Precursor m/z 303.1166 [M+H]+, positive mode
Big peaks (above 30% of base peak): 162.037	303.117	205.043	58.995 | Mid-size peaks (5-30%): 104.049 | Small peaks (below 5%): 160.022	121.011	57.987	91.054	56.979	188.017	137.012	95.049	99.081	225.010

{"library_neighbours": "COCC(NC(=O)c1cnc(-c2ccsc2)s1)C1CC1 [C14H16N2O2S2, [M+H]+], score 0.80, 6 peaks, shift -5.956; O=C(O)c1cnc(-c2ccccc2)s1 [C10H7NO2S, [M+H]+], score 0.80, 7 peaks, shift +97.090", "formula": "C16H18N2O2S", "fragments": "205.043 C10H9N2OS+, 162.037 C9H8NS+, 160.022 C9H6NS+", "smiles": "CC1(NC(=O)c2cnc(-c3ccccc3)s2)CCOCC1", "instrument": "Orbitrap ID-X, MSn scans merged into one pseudo-MS2", "collision_energy": "stepped or merged NCE 20/40/45/60"}
